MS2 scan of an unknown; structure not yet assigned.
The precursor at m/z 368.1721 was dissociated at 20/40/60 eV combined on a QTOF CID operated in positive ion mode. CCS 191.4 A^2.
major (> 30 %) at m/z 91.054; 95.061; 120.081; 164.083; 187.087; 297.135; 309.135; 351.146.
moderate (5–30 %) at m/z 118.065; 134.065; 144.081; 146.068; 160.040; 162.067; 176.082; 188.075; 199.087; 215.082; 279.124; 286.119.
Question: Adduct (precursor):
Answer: [M+H]+
Question: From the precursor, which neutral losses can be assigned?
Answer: H3N (ammonia) to 351.146
Question: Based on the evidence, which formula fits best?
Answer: C19H21N5O3
Question: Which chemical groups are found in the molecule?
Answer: amide, benzene ring, pyrazole
Question: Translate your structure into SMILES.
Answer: Cc1cccc(N(CCC(N)=O)C(=O)c2cc(Cn3cc(C)cn3)on2)c1
